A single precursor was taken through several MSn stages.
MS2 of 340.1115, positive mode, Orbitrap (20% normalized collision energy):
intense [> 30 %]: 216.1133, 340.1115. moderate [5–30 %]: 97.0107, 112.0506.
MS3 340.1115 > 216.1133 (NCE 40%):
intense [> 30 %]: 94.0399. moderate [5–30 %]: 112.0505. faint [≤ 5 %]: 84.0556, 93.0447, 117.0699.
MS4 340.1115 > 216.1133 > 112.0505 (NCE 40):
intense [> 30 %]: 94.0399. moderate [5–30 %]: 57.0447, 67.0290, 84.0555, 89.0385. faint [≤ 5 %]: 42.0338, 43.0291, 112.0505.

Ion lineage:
C18H18N3O2S+ -(C6H4OS)-> C12H14N3O+ -(C8H8)-> C4H6N3O+
Q: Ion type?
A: [M+H]+
Q: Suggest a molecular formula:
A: C18H17N3O2S
Q: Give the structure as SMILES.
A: O=C(Cc1ccsc1)N1CC(c2ccccc2)C(c2ncon2)C1
